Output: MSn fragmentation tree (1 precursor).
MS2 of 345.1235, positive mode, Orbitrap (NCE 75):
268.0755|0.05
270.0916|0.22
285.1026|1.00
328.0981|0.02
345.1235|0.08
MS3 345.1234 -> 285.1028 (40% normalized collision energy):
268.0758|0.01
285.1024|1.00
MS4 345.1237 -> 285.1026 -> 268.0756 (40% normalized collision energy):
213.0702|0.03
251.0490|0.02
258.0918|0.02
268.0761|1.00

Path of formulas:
C21H17N2O3+ -(C2H4O2)-> C19H13N2O+ -(H3N)-> C19H10NO+
{"adduct": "[M+H]+", "formula": "C21H16N2O3", "class": "1-benzopyrans", "smiles": "COC(=O)c1ccccc1-c1c2ccc(=N)cc-2oc2cc(N)ccc12", "name": "Rhodamine 123 free base"}
